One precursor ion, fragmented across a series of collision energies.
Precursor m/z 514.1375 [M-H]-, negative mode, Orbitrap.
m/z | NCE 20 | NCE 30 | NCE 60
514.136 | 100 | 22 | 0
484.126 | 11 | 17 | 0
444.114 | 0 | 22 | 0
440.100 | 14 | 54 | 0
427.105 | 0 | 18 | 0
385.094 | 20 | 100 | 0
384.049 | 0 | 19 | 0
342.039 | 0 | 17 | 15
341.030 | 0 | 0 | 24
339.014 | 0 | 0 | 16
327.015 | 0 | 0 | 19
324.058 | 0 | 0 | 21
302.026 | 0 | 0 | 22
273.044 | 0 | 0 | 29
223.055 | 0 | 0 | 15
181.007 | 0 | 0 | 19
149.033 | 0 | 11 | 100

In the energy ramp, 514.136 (C21H23F3N5O5S-) starts as the base peak and 149.033 (C5H4F3N2-) ends as it.
{"fragments": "484.126 C20H21F3N5O4S-; 444.114 C20H19FN5O4S-; 427.105 C18H18F3N4O3S-; 223.055 C10H11N2O2S-; 149.033 C5H4F3N2-", "formula": "C21H24F3N5O5S", "smiles": "Cc1[nH]nc(C(F)(F)F)c1Cc1sc2c(c1C(=O)N1CC(C)(O)CO1)c(=O)n(C)c(=O)n2C(C)C"}
